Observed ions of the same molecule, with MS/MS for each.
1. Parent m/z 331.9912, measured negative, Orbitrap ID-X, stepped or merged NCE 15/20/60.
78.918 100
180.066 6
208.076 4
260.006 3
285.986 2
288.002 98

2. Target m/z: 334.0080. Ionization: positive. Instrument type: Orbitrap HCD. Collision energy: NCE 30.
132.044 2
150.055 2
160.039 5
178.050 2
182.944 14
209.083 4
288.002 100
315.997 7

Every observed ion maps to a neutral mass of 332.9985 from 331.9912 as [M-H]-; 333.0007 from 334.0080 as [M+H]+.
Q: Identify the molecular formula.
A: C15H12BrNO3
Q: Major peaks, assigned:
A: from the [M-H]- precursor, 288.002 C14H11BrNO-; 208.076 C14H10NO-; 180.066 C9H10NO3-; 78.918 Br-
Q: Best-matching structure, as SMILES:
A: Nc1c(CC(=O)O)cccc1C(=O)c1ccc(Br)cc1
Q: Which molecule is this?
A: Bromfenac
